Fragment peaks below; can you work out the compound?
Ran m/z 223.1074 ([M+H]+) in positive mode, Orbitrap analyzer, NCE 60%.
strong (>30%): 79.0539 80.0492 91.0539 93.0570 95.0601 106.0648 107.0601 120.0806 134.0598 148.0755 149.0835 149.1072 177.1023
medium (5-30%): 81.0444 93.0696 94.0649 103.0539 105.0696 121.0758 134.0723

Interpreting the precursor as [M+H]+ gives M = 223.1074 - 1.0073, i.e. 222.1001 Da.
Candidate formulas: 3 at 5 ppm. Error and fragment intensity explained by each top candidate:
C9H16F2N2S -0.5 ppm, 31%
C11H14N2O3 -1.4 ppm, 100%
C6H15ClN6O +2.4 ppm, 10%
A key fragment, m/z 177.1023, matches C10H13N2O+ derived from C11H14N2O3 and has no counterpart in C9H16F2N2S.
C11H14N2O3 accounts for the largest share of fragment intensity and is selected (-1.4 ppm, RDBE 6).
The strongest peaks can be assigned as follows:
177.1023 C10H13N2O+, loss of formic acid (or H2O + CO) (CH2O2)
149.1072 C9H13N2+, loss of C2H2O3
149.0835 C9H11NO+, loss of C2H4NO2
148.0755 C9H10NO+, loss of C2H5NO2
134.0598 C8H8NO+, loss of C3H7NO2
121.0758 C7H9N2+, loss of C4H6O3
107.0601 C6H7N2+, loss of C5H8O3
95.0601 C5H7N2+, loss of C6H8O3
81.0444 C4H5N2+, loss of C7H10O3
Substructures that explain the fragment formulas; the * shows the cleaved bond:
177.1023 *Cn1nc2c(cc1=O)CCCCC2
Candidate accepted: O=C(O)Cn1nc2c(cc1=O)CCCCC2, C11H14N2O3.
